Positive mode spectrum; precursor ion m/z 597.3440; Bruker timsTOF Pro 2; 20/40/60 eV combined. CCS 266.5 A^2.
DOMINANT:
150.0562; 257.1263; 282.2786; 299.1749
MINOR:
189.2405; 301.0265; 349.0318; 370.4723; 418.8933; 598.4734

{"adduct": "[2M+H]+", "neutral_mass": "298.1681", "formula": "C18H22N2O2", "fragments": "299.1749 C18H23N2O2+; 150.0562 C8H8NO2+", "smiles": "C(C)(C)c1cccc(C)c1NC(=O)c1coc(C2CCC2)n1"}
